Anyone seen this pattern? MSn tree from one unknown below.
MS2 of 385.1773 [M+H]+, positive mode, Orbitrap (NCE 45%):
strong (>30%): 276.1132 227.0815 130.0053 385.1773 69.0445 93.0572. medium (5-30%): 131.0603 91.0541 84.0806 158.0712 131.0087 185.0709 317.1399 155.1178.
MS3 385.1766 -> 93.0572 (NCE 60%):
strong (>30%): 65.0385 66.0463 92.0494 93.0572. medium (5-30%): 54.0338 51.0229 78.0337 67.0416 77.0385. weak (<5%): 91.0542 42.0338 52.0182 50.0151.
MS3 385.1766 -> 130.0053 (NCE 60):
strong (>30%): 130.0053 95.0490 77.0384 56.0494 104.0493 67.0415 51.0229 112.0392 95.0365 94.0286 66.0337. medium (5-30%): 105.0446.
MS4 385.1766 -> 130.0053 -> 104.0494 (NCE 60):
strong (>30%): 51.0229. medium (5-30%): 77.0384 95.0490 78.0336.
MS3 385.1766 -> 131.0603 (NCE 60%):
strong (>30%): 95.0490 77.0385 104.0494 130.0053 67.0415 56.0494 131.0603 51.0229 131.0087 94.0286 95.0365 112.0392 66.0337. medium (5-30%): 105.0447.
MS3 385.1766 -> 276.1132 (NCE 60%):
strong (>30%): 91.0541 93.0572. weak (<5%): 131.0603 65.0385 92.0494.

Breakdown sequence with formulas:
C22H21N6O+ -(C16H14N5O)-> C6H7N+
C22H21N6O+ -(C14H14N4O)-> C8H7N2+
formula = C22H20N6O
smiles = Cc1nc(Nc2ccc(NC(=O)Cc3ccccc3)cc2)cc(-n2ccnc2)n1
